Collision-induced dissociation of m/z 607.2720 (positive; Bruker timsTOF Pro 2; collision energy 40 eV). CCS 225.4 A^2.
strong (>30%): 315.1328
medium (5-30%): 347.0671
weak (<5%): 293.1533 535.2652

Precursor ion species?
[2M+Na]+
Best-fit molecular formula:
C15H20N2O4
